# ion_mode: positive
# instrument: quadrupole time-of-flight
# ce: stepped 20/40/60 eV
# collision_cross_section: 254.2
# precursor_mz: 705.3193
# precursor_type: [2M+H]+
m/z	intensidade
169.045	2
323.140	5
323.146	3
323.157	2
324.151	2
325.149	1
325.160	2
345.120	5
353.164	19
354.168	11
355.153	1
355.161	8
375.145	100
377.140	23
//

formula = C18H25ClN2O3
precursor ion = C36H51Cl2N4O6+
rdbe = 7
